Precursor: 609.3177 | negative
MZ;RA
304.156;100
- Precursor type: [2M-H]-
- State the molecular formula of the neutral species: C17H23NO4
- Which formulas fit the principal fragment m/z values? 304.156 C17H22NO4-
- Instrument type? Bruker timsTOF Pro 2
- Collision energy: 40 eV
- Collision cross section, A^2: 242.6
